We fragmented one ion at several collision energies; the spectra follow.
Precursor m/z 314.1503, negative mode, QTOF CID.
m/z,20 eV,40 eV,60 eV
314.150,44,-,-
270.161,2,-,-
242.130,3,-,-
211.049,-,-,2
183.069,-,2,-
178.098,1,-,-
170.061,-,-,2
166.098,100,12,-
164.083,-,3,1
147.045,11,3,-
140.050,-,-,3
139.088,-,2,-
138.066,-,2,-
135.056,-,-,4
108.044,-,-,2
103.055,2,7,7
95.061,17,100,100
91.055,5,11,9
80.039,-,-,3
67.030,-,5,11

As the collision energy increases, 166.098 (C8H12N3O-) gives way to 95.061 (C5H7N2-) as the dominant ion.
Adduct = [M-H]-
Fragments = 166.098 C8H12N3O-; 147.045 C9H7O2-; 95.061 C5H7N2-; 91.055 C7H7-; 67.030 C3H3N2-
Formula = C17H21N3O3
Smiles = CCN(C(=O)c1cnn(CC)c1)C(Cc1ccccc1)C(=O)O
